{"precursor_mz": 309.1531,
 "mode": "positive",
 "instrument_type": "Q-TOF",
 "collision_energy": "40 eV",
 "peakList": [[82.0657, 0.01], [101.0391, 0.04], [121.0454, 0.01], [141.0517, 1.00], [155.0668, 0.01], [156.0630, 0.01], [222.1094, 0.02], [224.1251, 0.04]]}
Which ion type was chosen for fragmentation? [M+H]+
Which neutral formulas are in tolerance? C12H19F3N4O2 (-0.6 ppm), C17H22ClFN2 (+0.9 ppm), C15H18F2N4O (+3.1 ppm), C15H21FN4S (-4.1 ppm); 27 CHNOPSFCl formulas within 10 ppm
Predicted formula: C15H18F2N4O
Precursor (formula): C15H19F2N4O+
What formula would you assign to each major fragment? 224.1251 C13H16F2N+; 141.0517 C8H7F2+; 101.0391 C8H5+
Rings/DBs: 8
Notes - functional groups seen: alcohol, tertiary amine, benzene ring, pyrrolidine, aryl fluoride
Structural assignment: Cc1ccc(F)c(CN2CCC(O)(Cn3ccnn3)C2)c1F
